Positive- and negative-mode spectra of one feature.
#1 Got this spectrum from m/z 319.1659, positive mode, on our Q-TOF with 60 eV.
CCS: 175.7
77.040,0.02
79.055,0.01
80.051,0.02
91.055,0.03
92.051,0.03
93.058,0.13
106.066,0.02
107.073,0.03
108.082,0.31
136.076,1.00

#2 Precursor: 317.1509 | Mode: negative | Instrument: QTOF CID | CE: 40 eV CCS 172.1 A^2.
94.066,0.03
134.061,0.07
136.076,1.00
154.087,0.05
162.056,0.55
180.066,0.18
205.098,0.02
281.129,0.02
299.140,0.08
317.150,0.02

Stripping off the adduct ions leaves 318.1586 from 319.1659 as [M+H]+, 318.1582 from 317.1509 as [M-H]-.
Which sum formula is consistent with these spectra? C17H22N2O4. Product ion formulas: from the [M+H]+ precursor, 136.076 C8H10NO+; 108.082 C7H10N+; 93.058 C6H7N+; 91.055 C7H7+. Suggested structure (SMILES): Cc1cc(C)c(CC(=O)NC2CC3CC(C(=O)O)CC32)c(=O)[nH]1.
